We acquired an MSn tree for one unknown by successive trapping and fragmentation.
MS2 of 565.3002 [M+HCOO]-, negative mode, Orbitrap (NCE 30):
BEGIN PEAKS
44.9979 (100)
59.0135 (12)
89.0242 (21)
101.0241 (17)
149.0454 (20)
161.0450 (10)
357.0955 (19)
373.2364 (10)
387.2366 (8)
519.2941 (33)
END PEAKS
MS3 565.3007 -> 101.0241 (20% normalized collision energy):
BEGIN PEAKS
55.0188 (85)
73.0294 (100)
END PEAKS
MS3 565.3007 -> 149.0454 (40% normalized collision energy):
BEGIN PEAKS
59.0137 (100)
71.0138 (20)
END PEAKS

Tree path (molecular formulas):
C30H45O10- -(C26H40O7)-> C4H5O3-
C30H45O10- -(C25H36O5)-> C5H9O5-
What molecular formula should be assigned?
C29H44O8
Structural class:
Lipids and lipid-like molecules > Steroids and steroid derivatives > Steroid lactones
How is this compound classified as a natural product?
Terpenoids > Steroids
So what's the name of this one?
Evomonoside
Tentative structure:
C1CC2(O)C3CCC4CC(OC5OC(C)C(O)C(O)C5O)CCC4(C)C3CCC2(C)C1C1=CC(=O)OC1
